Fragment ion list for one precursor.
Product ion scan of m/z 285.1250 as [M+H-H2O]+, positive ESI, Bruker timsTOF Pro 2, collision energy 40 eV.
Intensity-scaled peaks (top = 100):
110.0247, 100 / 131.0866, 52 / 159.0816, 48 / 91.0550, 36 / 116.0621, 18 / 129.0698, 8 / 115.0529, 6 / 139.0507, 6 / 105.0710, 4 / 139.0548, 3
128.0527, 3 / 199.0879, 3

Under [M+H-H2O]+, neutral M equals 285.1250 + 17.0033 = 302.1283 Da.
Considering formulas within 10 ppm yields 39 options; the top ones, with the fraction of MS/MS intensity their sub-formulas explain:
C13H19FN2O5 +1.6 ppm, 96%
C16H18N2O4 +5.4 ppm, 97%
C13H22N2O4S -5.8 ppm, 97%
C10H19N6O3P +8.8 ppm, 97%
Candidate C16H18N2O4 preferred (+5.4 ppm, RDBE 9); candidates such as C13H22N2O4S achieve the same coverage only with more heteroatom kinds.
Taking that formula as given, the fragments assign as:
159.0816 C11H11O+, loss of C5H6N2O2
139.0507 C6H7N2O2+, loss of C10H10O
131.0866 C10H11+, loss of C6H6N2O3
129.0698 C10H9+, loss of C6H8N2O3
116.0621 C9H8+, loss of C7H9N2O3
110.0247 C5H4NO2+, loss of C11H13NO
105.0710 C8H9+, loss of C8H8N2O3
91.0550 C7H7+, loss of C9H10N2O3; benzyl/tropylium
Substructures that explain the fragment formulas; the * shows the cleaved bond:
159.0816 *CC(Cc1ccccc1C)C(*)=O
139.0507 *CNC(=O)c1ncoc1C
131.0866 *CC(*)Cc1ccccc1C
129.0698 *CC(*)Cc1ccccc1C
We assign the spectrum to 3-[(5-methyl-1,3-oxazol-4-yl)formamido]-2-[(2-methylphenyl)methyl]propanoic acid, formula C16H18N2O4, SMILES Cc1ccccc1CC(CNC(=O)c1ncoc1C)C(=O)O.
